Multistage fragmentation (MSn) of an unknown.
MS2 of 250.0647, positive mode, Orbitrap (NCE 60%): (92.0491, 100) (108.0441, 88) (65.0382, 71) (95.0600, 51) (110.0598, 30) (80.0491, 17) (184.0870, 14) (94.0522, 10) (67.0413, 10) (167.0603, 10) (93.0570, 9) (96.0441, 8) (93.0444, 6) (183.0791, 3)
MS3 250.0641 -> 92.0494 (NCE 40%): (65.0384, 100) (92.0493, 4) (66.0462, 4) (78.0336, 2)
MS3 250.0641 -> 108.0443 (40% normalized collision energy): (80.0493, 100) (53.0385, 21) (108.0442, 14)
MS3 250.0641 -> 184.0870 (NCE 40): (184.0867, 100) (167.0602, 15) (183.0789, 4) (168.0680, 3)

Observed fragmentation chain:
C11H12N3O2S+ -(C5H6N2O2S)-> C6H6N+
Adduct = [M+H]+
Formula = C11H11N3O2S
Name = sulfapyridine
Smiles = Nc1ccc(S(=O)(=O)Nc2ccccn2)cc1
